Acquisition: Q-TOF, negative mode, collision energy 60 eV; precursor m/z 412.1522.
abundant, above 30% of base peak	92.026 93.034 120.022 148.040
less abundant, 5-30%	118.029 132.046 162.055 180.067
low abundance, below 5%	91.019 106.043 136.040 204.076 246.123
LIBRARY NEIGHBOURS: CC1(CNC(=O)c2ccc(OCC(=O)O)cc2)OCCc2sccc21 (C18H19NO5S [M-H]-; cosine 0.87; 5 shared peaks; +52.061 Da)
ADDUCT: [M+HCOO]-
CANDIDATE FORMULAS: C16H28F2NO2PS (-1.8 ppm), C23H20F3N (-2.1 ppm), C20H21N3O4 (+2.2 ppm); 73 CHNOPSFCl formulas within 10 ppm
FORMULA: C20H21N3O4
FRAGMENTS: 180.067 C9H10NO3-, 162.055 C9H8NO2-, 148.040 C8H6NO2-, 132.046 C8H6NO-, 118.029 C7H4NO-, 93.034 C6H5O-
SMILES: C(=O)(NCCO)c1ccc(OCc2nc(Cc3ccccc3C)no2)cc1
